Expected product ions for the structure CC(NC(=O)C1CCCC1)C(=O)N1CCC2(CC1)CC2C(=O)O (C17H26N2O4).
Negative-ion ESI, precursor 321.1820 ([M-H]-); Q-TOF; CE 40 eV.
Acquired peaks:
abundant (> 30 %) | 181.1347 [C10H17N2O-], 154.0873 [C8H12NO2-], 138.0928 [C8H12NO-]
less abundant (5–30 %) | 277.1919 [C16H25N2O2-], 166.0870 [C9H12NO2-], 183.1139 [C9H15N2O2-], 112.0762 [C6H10NO-], 321.1829 [C17H25N2O4-], 87.0563 [C3H7N2O-], 165.1032 [C9H13N2O-], 111.0817 [C7H11O-]
low abundance (≤ 5 %) | 164.1091 [C10H14NO-]
